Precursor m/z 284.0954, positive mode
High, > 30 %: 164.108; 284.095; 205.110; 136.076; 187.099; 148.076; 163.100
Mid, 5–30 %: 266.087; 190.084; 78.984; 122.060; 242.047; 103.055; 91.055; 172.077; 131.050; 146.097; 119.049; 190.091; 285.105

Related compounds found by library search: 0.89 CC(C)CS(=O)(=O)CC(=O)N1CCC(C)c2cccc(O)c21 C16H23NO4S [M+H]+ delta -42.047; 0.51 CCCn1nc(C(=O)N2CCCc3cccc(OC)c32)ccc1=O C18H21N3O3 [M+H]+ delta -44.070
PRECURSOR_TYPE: [M+H]+
State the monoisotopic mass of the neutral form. 283.0878
Formula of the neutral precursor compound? C13H17NO4S
The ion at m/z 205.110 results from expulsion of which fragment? CH3O2S
Which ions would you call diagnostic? 91.055 = benzyl/tropylium
Resolved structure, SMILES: CC1CCN(C(=O)CS(C)(=O)=O)c2c(O)cccc21
Instrument: Bruker timsTOF Pro 2
Collision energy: 20/40/60 eV combined
Collision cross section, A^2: 158.7
